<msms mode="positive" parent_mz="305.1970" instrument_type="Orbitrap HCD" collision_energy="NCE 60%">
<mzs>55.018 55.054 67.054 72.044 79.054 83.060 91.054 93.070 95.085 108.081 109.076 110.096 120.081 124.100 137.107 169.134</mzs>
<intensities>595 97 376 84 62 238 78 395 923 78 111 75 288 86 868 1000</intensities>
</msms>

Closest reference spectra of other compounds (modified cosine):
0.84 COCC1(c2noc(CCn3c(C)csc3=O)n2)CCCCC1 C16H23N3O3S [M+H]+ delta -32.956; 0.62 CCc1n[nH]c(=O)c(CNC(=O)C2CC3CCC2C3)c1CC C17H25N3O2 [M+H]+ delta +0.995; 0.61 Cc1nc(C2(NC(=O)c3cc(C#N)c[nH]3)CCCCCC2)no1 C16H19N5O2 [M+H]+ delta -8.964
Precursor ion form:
[M+H]+
Possible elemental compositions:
C16H24N4O2 (-0.7 ppm), C11H25ClN8 (+2.1 ppm), C13H25FN4O3 (-4.4 ppm); 8 CHNOPSFCl formulas within 5 ppm
What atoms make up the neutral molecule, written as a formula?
C16H24N4O2
Contained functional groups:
methoxy, pyrazole
SMILES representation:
COCC1(c2noc(CCn3cc(C)cn3)n2)CCCCC1
